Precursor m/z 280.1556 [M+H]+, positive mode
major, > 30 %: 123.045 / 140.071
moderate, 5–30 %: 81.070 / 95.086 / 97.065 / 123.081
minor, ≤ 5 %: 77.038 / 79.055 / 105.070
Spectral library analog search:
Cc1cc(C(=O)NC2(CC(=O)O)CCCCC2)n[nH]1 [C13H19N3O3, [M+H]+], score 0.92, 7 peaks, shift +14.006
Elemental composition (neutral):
C15H21NO4
Double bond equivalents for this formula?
6
Common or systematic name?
2-[1-(5-ethylfuran-2-amido)cyclohexyl]acetic acid
Proposed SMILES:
C1CCC(CC(=O)O)(NC(=O)c2ccc(CC)o2)CC1
Which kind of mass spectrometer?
Bruker timsTOF Pro 2
Which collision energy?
40 eV
